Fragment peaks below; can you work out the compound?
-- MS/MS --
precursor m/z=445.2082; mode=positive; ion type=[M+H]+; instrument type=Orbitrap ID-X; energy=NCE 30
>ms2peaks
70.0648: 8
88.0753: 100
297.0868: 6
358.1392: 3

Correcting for [M+H]+, the parent compound comes out at 445.2082 - 1.0073 = 444.2009 Da.
Filtering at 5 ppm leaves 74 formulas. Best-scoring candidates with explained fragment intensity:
C22H28N4O6 +0.1 ppm, 100%
C12H26F2N10O6 +1.0 ppm, 100%
C15H28N10O4S -1.5 ppm, 100%
Rather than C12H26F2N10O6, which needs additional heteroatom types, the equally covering C22H28N4O6 is selected (+0.1 ppm, RDBE 11).
Annotated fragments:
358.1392 C18H20N3O5+, loss of C4H9NO
297.0868 C16H13N2O4+, loss of C6H16N2O2
88.0753 C4H10NO+, loss of C18H19N3O5
70.0648 C4H8N+, loss of C18H21N3O6
The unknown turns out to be mitoxantrone; its formula is C22H28N4O6 and its SMILES is N(CCO)CCNc1ccc(NCCNCCO)c2c1C(=O)c1c(O)ccc(O)c1C2=O.
Assigned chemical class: Anthraquinones
